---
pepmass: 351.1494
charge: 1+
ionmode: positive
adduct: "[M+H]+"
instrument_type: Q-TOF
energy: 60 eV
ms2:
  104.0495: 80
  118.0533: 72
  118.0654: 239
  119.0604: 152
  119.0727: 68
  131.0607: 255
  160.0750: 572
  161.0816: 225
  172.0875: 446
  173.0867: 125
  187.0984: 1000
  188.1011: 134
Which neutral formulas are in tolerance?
C16H22N4O3S (+2.5 ppm), C19H18F4N2 (+4.3 ppm), C8H18F4N8O3 (-4.8 ppm), C15H27Cl2F3O (+8.6 ppm), C13H24Cl2N6O (+9.3 ppm); 71 CHNOPSFCl formulas within 10 ppm
Anyone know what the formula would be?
C16H22N4O3S
Can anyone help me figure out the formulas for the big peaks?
187.0984 C10H11N4+; 172.0875 C10H10N3+
SMILES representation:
c1nnc(-c2ccccc2NS(=O)(=O)CC2CCCCO2)n1CC
